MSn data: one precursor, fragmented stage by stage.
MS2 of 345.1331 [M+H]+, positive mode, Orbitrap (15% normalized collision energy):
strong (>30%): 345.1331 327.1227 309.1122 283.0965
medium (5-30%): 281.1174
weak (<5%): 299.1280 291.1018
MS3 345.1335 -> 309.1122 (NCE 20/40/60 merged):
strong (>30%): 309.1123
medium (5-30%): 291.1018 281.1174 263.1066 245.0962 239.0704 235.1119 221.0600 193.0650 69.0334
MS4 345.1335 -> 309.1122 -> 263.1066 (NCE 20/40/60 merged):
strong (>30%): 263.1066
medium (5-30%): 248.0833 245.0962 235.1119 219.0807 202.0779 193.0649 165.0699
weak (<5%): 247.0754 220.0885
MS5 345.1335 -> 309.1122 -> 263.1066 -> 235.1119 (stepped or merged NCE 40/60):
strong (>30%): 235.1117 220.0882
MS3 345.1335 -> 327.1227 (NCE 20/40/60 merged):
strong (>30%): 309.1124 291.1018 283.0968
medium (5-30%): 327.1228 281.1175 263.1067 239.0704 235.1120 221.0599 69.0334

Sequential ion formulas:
C19H21O6+ -(H4O2)-> C19H17O4+ -(CH2O2)-> C18H15O2+ -(CO)-> C17H15O+
C19H21O6+ -(H2O)-> C19H19O5+
formula	C19H20O6
class	Benzenoids > Tetralins
name	Elmycin A
smiles	CC1CC(=O)C2=C(C1)CC(O)C1(O)C2C(=O)c2cccc(O)c2C1O
